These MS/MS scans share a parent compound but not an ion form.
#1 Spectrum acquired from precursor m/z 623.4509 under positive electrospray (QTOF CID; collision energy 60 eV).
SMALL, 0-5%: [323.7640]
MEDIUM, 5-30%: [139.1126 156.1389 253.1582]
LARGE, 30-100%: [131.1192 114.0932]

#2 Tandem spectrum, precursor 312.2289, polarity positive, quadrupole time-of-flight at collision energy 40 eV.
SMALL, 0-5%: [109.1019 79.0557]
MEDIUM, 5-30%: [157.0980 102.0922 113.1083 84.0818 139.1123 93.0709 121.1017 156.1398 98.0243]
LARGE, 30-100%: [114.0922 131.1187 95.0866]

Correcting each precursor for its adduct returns 311.2218 from 623.4509 as [2M+H]+; 311.2216 from 312.2289 as [M+H]+.
Formula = C16H29N3O3
Fragments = from the [M+H]+ precursor, 157.0980 C7H13N2O2+; 131.1187 C6H15N2O+; 114.0922 C6H12NO+; 102.0922 C5H12NO+; 95.0866 C7H11+
Smiles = CCCNC(=O)CCNC(=O)NC1CCCC12CCOCC2
